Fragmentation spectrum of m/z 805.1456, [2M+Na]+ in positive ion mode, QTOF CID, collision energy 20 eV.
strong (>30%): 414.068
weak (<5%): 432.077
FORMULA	C18H12F3N3O4
